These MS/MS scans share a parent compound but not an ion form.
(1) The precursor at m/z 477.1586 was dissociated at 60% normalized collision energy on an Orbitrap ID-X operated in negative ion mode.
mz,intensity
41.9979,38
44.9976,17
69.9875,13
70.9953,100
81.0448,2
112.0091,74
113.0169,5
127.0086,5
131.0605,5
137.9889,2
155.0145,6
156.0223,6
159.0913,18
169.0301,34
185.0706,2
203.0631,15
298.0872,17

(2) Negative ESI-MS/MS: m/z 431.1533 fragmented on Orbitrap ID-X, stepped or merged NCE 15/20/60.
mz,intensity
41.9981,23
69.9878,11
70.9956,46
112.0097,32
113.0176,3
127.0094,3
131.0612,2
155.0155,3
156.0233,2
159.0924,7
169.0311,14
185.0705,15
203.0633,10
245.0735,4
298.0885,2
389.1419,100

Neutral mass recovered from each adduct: 432.1604 from 477.1586 as [M+HCOO]-; 432.1606 from 431.1533 as [M-H]-.
Question: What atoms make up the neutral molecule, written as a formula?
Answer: C24H24N4O2S
Question: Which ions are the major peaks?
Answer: from the [M-H]- precursor, 389.1419 C22H21N4OS-, 203.0633 C11H11N2S-, 169.0311 C6H7N3OS-, 112.0097 C4H4N2S-, 41.9981 CNO-
Question: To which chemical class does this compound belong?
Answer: Indoles
Question: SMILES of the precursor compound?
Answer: CC(=O)N(Cc1ccccc1)c1nc(C)c(C(=O)NCCc2c[nH]c3ccccc23)s1
